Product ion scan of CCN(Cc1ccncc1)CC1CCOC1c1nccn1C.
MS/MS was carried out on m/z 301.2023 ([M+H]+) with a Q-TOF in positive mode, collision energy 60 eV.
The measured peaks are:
>30% at m/z 92.050 [C6H6N+]; 107.061 [C6H7N2+].
5-30% at m/z 65.039 [C5H5+]; 80.049 [C5H6N+]; 83.060 [C4H7N2+]; 111.055 [C5H7N2O+]; 119.061 [C7H7N2+]; 133.076 [C8H9N2+]; 149.108 [C9H13N2+]; 165.103 [C9H13N2O+].
<5% at m/z 95.061 [C5H7N2+].
Collision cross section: 167.1
